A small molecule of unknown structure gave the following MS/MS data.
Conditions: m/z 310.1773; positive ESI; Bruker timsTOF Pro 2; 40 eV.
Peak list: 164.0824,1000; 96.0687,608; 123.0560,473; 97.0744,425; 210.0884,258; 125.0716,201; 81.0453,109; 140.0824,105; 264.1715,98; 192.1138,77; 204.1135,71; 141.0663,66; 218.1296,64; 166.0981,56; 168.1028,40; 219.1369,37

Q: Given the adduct [M+H]+, what is the neutral mass? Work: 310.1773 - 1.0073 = 309.1700 Da.
Even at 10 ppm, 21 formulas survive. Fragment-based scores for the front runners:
C15H23N3O4 +3.8 ppm, 88%
C13H20FN7O -4.2 ppm, 76%
C15H24ClN5 -6.5 ppm, 65%
C10H21F2N7O2 -7.9 ppm, 38%
Discriminating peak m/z 168.1028: C15H23N3O4 explains as C9H14NO2+; C13H20FN7O has no candidate.
Assigned: C15H23N3O4; ppm error +3.8; rings + double bonds 6.
Fragment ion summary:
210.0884 C9H12N3O3+, loss of C6H12O
164.0824 C8H10N3O+, loss of C7H14O3
125.0716 C6H9N2O+, loss of C9H15NO3
123.0560 C6H7N2O+, loss of C9H17NO3
97.0744 C5H9N2+, loss of C10H15NO4
96.0687 C5H8N2+, loss of C10H16NO4
81.0453 C4H5N2+, loss of C11H19NO4
Matched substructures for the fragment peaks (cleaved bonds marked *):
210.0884 *CC(*)(NC(=O)c1cc(C)nn1C)C(=O)O
125.0716 *C(=O)c1cc(C)nn1C
123.0560 *C(=O)c1cc(C)nn1C
97.0744 *c1cc(C)nn1C
Conclusion: 1-(1,3-dimethyl-1H-pyrazole-5-amido)-3-ethoxy-2,2-dimethylcyclobutane-1-carboxylic acid, C15H23N3O4, CCOC1CC(NC(=O)c2cc(C)nn2C)(C(=O)O)C1(C)C.
